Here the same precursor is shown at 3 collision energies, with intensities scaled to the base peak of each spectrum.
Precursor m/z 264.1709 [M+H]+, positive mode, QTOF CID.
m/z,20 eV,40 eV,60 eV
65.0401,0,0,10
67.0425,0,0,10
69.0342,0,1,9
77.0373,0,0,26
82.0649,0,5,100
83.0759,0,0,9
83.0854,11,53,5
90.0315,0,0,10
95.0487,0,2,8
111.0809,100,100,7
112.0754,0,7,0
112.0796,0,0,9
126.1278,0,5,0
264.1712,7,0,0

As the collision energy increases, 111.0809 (C7H11O+) gives way to 82.0649 (C5H8N+) as the dominant ion.
Formula	C14H21N3O2
Smiles	CCCC1(C(=O)N(C)Cc2noc(C3CC3)n2)CC1
Name	N-[(5-cyclopropyl-1,2,4-oxadiazol-3-yl)methyl]-N-methyl-1-propylcyclopropane-1-carboxamide
